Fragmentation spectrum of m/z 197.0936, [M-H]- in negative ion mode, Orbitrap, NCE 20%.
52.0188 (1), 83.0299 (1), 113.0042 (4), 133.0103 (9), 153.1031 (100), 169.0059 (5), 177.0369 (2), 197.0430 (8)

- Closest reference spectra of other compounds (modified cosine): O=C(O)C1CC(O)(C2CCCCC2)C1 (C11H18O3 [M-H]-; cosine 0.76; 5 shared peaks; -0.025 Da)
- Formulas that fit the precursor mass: C9H14N2O3 (+2.2 ppm), C7H16F2N2S (+3.3 ppm), C6H15FN2O4 (-3.6 ppm)
- Formula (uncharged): C9H14N2O3
